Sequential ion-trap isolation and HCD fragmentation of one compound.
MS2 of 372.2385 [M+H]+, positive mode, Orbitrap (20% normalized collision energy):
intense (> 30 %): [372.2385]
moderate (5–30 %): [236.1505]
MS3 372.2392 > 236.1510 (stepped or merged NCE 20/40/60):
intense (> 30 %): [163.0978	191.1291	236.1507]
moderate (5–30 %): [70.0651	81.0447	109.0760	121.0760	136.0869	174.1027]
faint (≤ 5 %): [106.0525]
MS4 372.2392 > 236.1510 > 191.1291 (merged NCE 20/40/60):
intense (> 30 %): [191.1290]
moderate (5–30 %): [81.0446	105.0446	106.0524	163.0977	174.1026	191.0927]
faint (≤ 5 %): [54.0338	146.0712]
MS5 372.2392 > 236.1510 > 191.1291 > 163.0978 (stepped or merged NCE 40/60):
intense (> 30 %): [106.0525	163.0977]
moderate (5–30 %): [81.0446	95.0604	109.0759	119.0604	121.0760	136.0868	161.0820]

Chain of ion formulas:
C20H30N5O2+ -(C9H12O)-> C11H18N5O+ -(CH3NO)-> C10H15N4+ -(C2H4)-> C8H11N4+
FORMULA: C20H29N5O2
SMILES: Cc1nc(C(=O)N2CC=CCC23CCOCC3)nc(N2CCC(N)C2)c1C
